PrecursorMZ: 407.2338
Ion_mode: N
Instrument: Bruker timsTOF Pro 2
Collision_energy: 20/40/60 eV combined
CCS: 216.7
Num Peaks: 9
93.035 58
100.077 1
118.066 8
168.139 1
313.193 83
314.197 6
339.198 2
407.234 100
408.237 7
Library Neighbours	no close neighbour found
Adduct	[M-H]-
Formula	C25H32N2O3
Rdbe	11
Smiles	CC(C)(C)C(=O)N1CCC(C(=O)NCc2ccc(COc3ccccc3)cc2)CC1
